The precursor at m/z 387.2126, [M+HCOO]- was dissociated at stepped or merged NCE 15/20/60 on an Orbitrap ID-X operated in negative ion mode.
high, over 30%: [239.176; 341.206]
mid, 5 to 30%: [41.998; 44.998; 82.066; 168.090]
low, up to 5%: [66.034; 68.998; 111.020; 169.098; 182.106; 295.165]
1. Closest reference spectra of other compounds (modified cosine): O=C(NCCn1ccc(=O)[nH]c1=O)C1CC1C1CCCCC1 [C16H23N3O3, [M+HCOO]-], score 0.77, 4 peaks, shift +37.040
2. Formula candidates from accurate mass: C12H31ClN6O3 (-0.6 ppm), C17H30N2O5 (-3.1 ppm), C13H26F4N6 (-3.2 ppm); 14 CHNOPSFCl formulas within 5 ppm
3. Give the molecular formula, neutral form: C17H30N2O5
4. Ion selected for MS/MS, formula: C18H31N2O7-
5. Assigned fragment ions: 341.206 C17H29N2O5-, 239.176 C13H23N2O2-, 168.090 C8H12N2O2-, 82.066 C5H8N-, 44.998 CHO2-, 41.998 CNO-
6. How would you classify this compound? Oxirane carboxylic acids and derivatives
7. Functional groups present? ester; amide; epoxide
8. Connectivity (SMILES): CCOC(=O)C1OC1C(=O)NC(CC(C)C)C(=O)NCCC(C)C
9. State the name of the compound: Aloxistatin
